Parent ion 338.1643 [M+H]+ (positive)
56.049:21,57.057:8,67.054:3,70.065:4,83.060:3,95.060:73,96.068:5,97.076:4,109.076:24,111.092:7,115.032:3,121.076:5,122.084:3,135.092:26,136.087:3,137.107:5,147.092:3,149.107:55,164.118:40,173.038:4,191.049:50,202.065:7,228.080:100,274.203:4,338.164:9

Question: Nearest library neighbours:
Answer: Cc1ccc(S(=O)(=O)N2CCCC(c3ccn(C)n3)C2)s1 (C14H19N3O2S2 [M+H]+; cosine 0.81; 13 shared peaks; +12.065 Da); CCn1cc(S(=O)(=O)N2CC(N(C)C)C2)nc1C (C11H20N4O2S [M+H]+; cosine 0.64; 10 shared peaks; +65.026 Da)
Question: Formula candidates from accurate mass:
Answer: C14H25ClFN3O3 (+0.5 ppm), C15H23N5O2S (-0.7 ppm), C15H20F5N3 (-2.1 ppm), C17H24ClN3O2 (+3.9 ppm); 17 CHNOPSFCl formulas within 5 ppm
Question: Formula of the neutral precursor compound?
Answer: C15H23N5O2S
Question: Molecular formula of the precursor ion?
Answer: C15H24N5O2S+
Question: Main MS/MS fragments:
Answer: 228.080 C9H14N3O2S+; 164.118 C9H14N3+; 149.107 C9H13N2+; 135.092 C8H11N2+; 95.060 C5H7N2+
Question: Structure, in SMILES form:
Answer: CCn1cc(S(=O)(=O)N2CCCC(c3ccn(C)n3)C2)nc1C
Question: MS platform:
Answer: Orbitrap ID-X
Question: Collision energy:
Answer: NCE 45%
